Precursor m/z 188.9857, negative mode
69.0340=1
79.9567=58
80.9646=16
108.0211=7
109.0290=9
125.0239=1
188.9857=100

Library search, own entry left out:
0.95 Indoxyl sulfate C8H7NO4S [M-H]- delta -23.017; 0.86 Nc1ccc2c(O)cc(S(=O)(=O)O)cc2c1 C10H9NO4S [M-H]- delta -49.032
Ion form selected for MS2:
[M-H]-
Candidate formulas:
C8H3N2O2P (-1.3 ppm), C4H8F2O2S2 (-2.1 ppm), C9H3ClN2O (-2.2 ppm), C6H6O5S (-3.3 ppm), C7H7FOS2 (+3.9 ppm)
What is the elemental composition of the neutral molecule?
C6H6O5S
Product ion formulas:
109.0290 C6H5O2-, 80.9646 HO3S-, 79.9567 O3S-
Name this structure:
2,5-Dihydroxybenzenesulfonic Acid
Tentative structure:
O=S(=O)(O)c1cc(O)ccc1O
Which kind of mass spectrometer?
Orbitrap ID-X
CE:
NCE 20/45/60 merged
